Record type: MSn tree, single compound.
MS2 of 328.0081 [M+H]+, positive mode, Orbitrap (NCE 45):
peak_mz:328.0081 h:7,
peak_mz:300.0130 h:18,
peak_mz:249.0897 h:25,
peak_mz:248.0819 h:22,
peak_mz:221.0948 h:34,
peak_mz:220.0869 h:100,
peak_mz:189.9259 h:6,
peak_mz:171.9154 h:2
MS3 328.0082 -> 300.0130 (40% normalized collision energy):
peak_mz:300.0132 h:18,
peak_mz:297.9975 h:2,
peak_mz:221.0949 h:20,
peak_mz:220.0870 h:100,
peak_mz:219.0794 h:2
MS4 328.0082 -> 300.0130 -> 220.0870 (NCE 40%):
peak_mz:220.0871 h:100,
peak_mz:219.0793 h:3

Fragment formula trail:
C15H11BrN3O+ -(CO)-> C14H11BrN3+ -(BrH)-> C14H10N3+
Formula	C15H10BrN3O
Smiles	O=C1Cc2c([nH]c3ccc(Br)cc23)-c2ncccc2N1
Name	1-Azakenpaullone
